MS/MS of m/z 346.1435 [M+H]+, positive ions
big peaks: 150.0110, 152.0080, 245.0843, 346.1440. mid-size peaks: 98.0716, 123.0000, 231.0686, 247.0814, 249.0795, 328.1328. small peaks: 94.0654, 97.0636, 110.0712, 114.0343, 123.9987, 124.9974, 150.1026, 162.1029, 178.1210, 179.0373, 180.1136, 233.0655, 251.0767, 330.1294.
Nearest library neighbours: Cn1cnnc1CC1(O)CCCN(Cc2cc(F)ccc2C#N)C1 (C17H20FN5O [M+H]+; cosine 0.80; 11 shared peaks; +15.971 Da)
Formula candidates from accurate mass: C17H20ClN5O (+1.7 ppm), C16H20N5O2P (+2.2 ppm), C15H24FN3OS2 (+5.0 ppm), C12H20ClF4N5 (+5.5 ppm), C10H16F5N7O (+7.5 ppm); 64 CHNOPSFCl formulas within 10 ppm
Which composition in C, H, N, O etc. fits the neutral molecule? C17H20ClN5O
Major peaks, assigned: 328.1328 C17H19ClN5+; 245.0843 C14H14ClN2+; 231.0686 C13H12ClN2+; 150.0110 C8H5ClN+; 98.0716 C4H8N3+
Can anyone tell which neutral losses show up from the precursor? H2O (water) to 328.1328
Which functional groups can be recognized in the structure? alcohol; tertiary amine; nitrile; benzene ring; piperidine; aryl chloride
What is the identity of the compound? 5-chloro-2-({3-hydroxy-3-[(4-methyl-4H-1,2,4-triazol-3-yl)methyl]piperidin-1-yl}methyl)benzonitrile
Translate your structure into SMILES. C(#N)c1cc(Cl)ccc1CN1CCCC(O)(Cc2nncn2C)C1
Which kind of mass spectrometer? Bruker timsTOF Pro 2
Which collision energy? stepped 20/40/60 eV
Collision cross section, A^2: 176.6
